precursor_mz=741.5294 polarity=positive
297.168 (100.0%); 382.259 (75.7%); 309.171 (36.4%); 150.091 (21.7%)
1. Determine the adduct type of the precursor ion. [2M+Na]+
2. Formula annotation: C20H33N5O
3. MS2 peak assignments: 297.168 C15H22N4NaO+; 150.091 C9H12NO+
4. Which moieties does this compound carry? alcohol, tertiary amine, piperidine, pyrrolidine, pyrimidine
5. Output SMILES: CN(CC(O)CN1CCC(c2nccc(N3CCCC3)n2)CC1)C1CC1
6. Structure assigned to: 1-[cyclopropyl(methyl)amino]-3-{4-[4-(pyrrolidin-1-yl)pyrimidin-2-yl]piperidin-1-yl}propan-2-ol
7. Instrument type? Bruker timsTOF Pro 2
8. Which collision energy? 60 eV
9. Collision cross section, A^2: 290.6
